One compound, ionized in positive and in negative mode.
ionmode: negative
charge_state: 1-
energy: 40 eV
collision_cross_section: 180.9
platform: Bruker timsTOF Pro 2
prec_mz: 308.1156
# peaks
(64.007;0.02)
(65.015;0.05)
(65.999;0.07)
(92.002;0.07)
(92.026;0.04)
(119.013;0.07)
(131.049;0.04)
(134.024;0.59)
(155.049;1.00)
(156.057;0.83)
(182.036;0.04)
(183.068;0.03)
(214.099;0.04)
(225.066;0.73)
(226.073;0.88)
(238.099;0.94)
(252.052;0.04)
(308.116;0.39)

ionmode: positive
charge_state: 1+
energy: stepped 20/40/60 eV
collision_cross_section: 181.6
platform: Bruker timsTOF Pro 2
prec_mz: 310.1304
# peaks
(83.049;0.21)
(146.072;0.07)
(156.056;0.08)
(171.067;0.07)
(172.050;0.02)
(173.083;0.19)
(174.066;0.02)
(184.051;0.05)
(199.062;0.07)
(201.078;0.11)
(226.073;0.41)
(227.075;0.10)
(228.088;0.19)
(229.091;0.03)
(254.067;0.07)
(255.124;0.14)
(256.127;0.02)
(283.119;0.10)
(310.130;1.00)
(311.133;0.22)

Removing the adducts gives 309.1229 from 308.1156 as [M-H]-; 309.1231 from 310.1304 as [M+H]+.
formula: C16H15N5O2
fragments: from the [M-H]- precursor, 252.052 C12H6N5O2-, 226.073 C11H8N5O-, 155.049 C11H7O-, 131.049 C9H7O-
smiles: CC1CC1C(=O)Nc1ccc(-n2ncc3c(=O)[nH]cnc32)cc1
